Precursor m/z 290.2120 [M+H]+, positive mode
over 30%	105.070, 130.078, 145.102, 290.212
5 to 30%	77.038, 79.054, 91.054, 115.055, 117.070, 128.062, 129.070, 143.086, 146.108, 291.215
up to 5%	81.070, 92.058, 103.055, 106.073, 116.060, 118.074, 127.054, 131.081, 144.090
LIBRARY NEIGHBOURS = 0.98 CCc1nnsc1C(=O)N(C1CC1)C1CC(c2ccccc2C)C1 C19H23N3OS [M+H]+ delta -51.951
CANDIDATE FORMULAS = C11H27N7S (-0.5 ppm), C18H27NO2 (+1.9 ppm), C13H28ClN5 (+4.8 ppm); 6 CHNOPSFCl formulas within 10 ppm
FORMULA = C18H27NO2
DIAGNOSTIC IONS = 91.054 = benzyl/tropylium; 77.038 = phenyl
GROUPS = alcohol, secondary amine, benzene ring
SMILES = Cc1cccc(C2CC(NCC3(CCO)CCOC3)C2)c1
INSTRUMENT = Bruker timsTOF Pro 2
COLLISION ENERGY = 20/40/60 eV combined
CCS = 169.0
